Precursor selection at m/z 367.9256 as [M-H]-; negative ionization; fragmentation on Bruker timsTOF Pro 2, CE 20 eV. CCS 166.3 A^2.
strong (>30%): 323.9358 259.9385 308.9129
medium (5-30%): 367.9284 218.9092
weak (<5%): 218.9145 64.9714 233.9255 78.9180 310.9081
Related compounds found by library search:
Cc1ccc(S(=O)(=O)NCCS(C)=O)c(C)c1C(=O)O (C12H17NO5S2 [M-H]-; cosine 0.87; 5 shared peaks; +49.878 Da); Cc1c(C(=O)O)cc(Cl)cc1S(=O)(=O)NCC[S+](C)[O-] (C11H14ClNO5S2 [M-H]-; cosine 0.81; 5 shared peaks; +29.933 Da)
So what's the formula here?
C10H12BrNO5S2
Any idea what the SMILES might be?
CS(=O)CCNS(=O)(=O)c1cc(Br)cc(C(=O)O)c1
